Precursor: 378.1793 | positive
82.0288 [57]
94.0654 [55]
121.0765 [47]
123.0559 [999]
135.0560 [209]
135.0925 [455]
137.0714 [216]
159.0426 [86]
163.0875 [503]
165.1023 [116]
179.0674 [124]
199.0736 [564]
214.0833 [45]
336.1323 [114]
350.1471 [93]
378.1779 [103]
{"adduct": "[M+H]+", "formula": "C20H22F3N3O", "neutral_losses": "C2H4 (ethylene) to 350.1471", "smiles": "Cn1cc(C(=O)N2CCC(c3ccc(C(F)(F)F)cc3)C2)c(C2CCC2)n1", "instrument": "Bruker timsTOF Pro 2", "collision_energy": "40 eV", "ccs": "194.2"}
